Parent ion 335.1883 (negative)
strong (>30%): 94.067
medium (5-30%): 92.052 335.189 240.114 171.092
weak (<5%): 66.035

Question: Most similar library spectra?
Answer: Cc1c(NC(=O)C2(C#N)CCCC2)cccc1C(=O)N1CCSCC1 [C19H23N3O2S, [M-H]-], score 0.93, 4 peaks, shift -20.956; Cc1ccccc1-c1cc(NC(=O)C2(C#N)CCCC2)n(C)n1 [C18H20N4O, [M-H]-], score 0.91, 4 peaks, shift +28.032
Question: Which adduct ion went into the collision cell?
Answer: [M-H]-
Question: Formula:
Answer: C20H24N4O
Question: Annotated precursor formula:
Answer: C20H23N4O-
Question: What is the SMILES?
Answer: Cc1cc(C)n(-c2ccc(C(C)NC(=O)C3(C#N)CCCC3)cc2)n1
Question: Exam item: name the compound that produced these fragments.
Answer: 1-cyano-N-{1-[4-(3,5-dimethyl-1H-pyrazol-1-yl)phenyl]ethyl}cyclopentane-1-carboxamide
Question: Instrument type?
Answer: Bruker timsTOF Pro 2
Question: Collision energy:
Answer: 20/40/60 eV combined
Question: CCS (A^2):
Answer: 195.1
